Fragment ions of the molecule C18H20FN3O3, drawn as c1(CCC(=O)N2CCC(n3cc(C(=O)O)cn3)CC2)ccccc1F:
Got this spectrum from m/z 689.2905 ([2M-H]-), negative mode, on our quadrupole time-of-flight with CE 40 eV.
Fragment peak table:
149.040 ; intensité 18 = C9H6FO-
280.145 ; intensité 5 = C17H18N3O-
300.152 ; intensité 7 = C17H19FN3O-
344.141 ; intensité 100 = C18H19FN3O3-
CCS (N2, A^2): 258.7
